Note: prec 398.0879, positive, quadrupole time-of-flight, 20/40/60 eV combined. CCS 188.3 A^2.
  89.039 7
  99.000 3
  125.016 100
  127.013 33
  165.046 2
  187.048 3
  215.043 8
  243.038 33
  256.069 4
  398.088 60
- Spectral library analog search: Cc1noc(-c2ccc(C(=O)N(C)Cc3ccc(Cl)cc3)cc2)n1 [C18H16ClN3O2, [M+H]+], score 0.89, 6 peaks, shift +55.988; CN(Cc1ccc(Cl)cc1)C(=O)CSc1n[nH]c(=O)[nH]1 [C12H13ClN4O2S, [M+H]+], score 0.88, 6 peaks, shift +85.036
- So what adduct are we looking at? [M+H]+
- Which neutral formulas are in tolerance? C18H15ClF3N3O2 (+0.3 ppm), C11H12ClF4N9O (+4.2 ppm), C9H25ClN5O4PS2 (+8.1 ppm); 186 CHNOPSFCl formulas within 10 ppm
- What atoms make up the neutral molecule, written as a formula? C18H15ClF3N3O2
- What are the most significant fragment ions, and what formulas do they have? 256.069 C11H9F3N3O+, 89.039 C7H5+
- Suggested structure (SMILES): CN(Cc1ccccc1Cl)C(=O)c1ccc2c(c1)[nH]c(=O)n2CC(F)(F)F
